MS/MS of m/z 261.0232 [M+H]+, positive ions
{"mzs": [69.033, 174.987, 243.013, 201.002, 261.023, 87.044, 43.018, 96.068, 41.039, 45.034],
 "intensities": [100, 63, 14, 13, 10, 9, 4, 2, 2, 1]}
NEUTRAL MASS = 260.0160
FORMULA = C9H13BrN2O2
FRAGMENTS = 243.013 C9H12BrN2O+; 201.002 C7H10BrN2+; 174.987 C5H8BrN2+; 87.044 C4H7O2+; 69.033 C4H5O+; 43.018 C2H3O+
SMILES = Cc1nn(C(C)CC(=O)O)c(C)c1Br
INSTRUMENT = Orbitrap ID-X
COLLISION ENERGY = 30% (normalized)
